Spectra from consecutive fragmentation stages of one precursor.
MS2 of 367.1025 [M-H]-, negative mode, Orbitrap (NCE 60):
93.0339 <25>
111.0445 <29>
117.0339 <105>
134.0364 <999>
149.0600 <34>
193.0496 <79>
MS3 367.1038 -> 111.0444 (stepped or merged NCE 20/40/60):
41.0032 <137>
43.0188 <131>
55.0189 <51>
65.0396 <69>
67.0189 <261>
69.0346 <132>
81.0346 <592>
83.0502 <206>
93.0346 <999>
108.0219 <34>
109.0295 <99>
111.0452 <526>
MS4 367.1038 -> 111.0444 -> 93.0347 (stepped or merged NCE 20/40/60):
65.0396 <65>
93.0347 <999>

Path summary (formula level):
C17H19O9- -(C11H12O7)-> C6H7O2- -(H2O)-> C6H5O-
Question: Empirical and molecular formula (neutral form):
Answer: C17H20O9
Question: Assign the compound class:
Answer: Alcohols and polyols
Question: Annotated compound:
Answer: 3-Feruloylquinic acid
Question: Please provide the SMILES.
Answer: COc1cc(C=CC(=O)OC2CC(O)(C(=O)O)CC(O)C2O)ccc1O
Question: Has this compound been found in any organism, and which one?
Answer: Coffea canephora, Artemisia annua, Prunus cerasus and others
